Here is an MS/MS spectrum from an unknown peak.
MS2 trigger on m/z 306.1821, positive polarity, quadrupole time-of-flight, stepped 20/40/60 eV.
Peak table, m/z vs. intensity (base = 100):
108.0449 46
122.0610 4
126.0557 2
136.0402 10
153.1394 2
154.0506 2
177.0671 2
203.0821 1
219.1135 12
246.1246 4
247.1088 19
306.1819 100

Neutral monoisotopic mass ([M+H]+): 306.1821 - 1.0073 = 305.1748 Da
10 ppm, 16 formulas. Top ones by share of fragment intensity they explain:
C9H23N9OS +0.6 ppm, 98%
C16H23N3O3 +2.9 ppm, 100%
C10H24N7O2P +6.3 ppm, 88%
C9H20FN9O2 +7.9 ppm, 88%
Fragments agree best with C16H23N3O3, which has 7 rings plus double bonds and a +2.9 ppm error.
How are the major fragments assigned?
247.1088 C13H15N2O3+, loss of C3H9N
246.1246 C13H16N3O2+, loss of C3H8O
219.1135 C12H15N2O2+, loss of C4H9NO
136.0402 C7H6NO2+, loss of C9H18N2O
122.0610 C7H8NO+, loss of C9H16N2O2
108.0449 C6H6NO+, loss of C10H18N2O2
Substructure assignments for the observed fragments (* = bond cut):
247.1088 *C(=O)C1CCCN(C(=O)c2cccc(=O)n2C)C1
219.1135 *C1CCCN(C(=O)c2cccc(=O)n2C)C1
136.0402 *C(=O)c1cccc(=O)n1C
108.0449 *c1cccc(=O)n1C
Top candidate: 1-(1-methyl-6-oxo-1,6-dihydropyridine-2-carbonyl)-N-propylpiperidine-3-carboxamide, C16H23N3O3, SMILES C1C(C(=O)NCCC)CCCN1C(=O)c1cccc(=O)n1C
